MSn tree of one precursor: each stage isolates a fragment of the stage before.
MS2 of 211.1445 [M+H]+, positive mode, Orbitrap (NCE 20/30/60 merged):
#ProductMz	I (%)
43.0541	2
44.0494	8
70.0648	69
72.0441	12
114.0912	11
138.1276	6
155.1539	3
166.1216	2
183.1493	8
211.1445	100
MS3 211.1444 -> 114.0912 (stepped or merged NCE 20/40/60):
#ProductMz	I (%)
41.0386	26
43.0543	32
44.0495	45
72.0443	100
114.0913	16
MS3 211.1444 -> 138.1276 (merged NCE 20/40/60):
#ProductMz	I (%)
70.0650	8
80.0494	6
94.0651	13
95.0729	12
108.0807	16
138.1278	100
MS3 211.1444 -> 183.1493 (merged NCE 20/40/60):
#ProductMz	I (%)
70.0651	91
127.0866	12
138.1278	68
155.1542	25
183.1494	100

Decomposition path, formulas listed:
C11H19N2O2+ -(C5H7NO)-> C6H12NO+
C11H19N2O2+ -(C2H3NO2)-> C9H16N+
C11H19N2O2+ -(CO)-> C10H19N2O+
1. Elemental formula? C11H18N2O2
2. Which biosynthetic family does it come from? Amino acids and Peptides; Small peptides; Dipeptides
3. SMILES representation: CC(C)CC1NC(=O)C2CCCN2C1=O
